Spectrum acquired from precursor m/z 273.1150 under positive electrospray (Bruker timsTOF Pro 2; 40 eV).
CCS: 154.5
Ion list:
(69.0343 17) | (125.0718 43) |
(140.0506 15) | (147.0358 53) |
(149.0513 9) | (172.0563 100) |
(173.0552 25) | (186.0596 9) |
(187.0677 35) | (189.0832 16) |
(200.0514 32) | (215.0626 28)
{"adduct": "[M+H]+", "neutral_mass": "272.1073", "candidate_formulas": "C16H17ClN2 (-1.1 ppm), C14H13FN4O (+1.4 ppm), C9H19F2N2O3P (-8.9 ppm); 27 CHNOPSFCl formulas within 10 ppm", "formula": "C14H13FN4O", "smiles": "C1CC(c2nc(C)no2)CN1c1cccc(F)c1C#N"}
